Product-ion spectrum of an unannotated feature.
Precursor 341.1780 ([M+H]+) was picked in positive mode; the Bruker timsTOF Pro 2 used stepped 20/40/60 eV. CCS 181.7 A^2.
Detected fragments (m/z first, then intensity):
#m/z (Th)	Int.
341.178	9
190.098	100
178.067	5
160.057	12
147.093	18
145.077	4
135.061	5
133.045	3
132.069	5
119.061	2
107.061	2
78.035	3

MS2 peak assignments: 190.098 C10H12N3O+, 178.067 C10H9FNO+, 160.057 C10H7FN+, 135.061 C9H8F+. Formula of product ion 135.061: C9H8F+. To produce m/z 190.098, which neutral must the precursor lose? C9H10FN. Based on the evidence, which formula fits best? C19H21FN4O. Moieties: aniline nitrogen; urea; benzene ring; pyridine; pyrrolidine; aryl fluoride. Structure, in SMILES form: N(C(=O)N1CCc2cc(F)ccc2C1)C1CCN(c2ccccn2)C1.
